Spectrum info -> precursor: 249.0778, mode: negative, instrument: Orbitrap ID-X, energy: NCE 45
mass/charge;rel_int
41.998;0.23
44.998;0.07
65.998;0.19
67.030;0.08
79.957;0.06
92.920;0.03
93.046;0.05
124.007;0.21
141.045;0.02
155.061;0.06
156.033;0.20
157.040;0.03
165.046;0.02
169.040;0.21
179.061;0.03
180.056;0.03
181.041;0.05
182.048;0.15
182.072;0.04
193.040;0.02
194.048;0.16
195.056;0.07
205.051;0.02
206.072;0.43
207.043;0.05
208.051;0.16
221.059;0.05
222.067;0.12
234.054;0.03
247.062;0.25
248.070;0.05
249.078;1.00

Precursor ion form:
[M-H]-
Which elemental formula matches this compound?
C14H10N4O
Can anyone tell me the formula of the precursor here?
C14H9N4O-
What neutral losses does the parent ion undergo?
C2H3N (acetonitrile) to 208.051
Likely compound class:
Organoheterocyclic compounds > Pyridines and derivatives > Bipyridines and oligopyridines
Connectivity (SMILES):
Cc1[nH]c(=O)c(C#N)cc1-c1ccc2nccn2c1
What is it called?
Olprinone
